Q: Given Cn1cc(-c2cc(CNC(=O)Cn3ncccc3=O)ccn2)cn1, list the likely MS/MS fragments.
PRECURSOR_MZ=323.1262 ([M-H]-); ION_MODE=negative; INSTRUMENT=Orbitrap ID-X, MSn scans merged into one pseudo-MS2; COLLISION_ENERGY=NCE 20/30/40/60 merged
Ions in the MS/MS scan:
109.040 [100.0]; 82.029 [22.7]
81.022 [93.2]
